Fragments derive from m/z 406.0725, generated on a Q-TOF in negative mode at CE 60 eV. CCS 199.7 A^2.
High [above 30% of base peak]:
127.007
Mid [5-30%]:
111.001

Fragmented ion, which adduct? [M-H]-. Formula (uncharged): C19H19Cl2N3O3. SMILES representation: c1nc(NC(=O)C2CCN(C(=O)c3cc(Cl)ccc3OC)CC2)ccc1Cl.
